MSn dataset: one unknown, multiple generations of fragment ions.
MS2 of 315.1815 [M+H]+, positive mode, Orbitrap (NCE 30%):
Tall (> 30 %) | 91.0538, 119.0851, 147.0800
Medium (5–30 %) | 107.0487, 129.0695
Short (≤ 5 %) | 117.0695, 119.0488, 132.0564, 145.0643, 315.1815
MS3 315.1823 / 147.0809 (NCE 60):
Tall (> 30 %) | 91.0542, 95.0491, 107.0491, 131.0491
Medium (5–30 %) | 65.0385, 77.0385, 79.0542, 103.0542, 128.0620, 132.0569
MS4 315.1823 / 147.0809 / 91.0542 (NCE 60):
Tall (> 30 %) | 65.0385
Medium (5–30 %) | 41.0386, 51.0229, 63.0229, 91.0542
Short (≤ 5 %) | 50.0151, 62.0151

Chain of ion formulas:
C17H23N4O2+, minus C7H12N4O gives C10H11O+, minus C3H4O gives C7H7+
Question: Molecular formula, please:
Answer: C17H22N4O2
Question: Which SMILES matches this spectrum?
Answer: c1ccc(OC2CC2)c(Cn2cc(CN3CCOCC3)nn2)c1
